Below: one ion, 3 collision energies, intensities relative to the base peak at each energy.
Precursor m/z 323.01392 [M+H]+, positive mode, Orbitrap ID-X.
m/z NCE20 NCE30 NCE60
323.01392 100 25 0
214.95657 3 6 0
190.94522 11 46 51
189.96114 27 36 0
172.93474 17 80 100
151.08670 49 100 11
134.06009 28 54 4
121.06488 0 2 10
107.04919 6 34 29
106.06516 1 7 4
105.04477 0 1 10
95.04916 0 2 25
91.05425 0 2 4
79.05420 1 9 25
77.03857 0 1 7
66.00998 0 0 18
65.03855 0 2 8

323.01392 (C12H12BrN4O2+) rules the low-energy spectrum, and 172.93474 (C4H2BrN2O+) rules the high-energy one.
{"fragments": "189.96114 C4H5BrN3O+; 172.93474 C4H2BrN2O+; 151.08670 C8H11N2O+; 134.06009 C8H8NO+; 107.04919 C7H7O+; 95.04916 C6H7O+; 79.05420 C6H7+", "formula": "C12H11BrN4O2", "smiles": "COc1ccccc1C=NNC(=O)c1[nH]ncc1Br"}
